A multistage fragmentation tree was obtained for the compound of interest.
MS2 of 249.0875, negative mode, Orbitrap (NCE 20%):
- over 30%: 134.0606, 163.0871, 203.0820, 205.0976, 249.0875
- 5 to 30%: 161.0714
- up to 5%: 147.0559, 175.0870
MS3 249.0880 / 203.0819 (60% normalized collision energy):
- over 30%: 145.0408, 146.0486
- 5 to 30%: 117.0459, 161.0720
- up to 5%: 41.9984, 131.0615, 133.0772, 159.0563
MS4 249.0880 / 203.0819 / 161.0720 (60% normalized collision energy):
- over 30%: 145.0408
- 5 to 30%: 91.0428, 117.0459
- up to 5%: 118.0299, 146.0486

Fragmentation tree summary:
C12H13N2O4-, minus CH2O2 gives C11H11N2O2-, minus C2H2O gives C9H9N2O-
Anyone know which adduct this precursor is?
[M-H]-
Which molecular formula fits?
C12H14N2O4
Best-matching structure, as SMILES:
CC(=O)Nc1ccc(C(=O)N(C)CC(=O)O)cc1
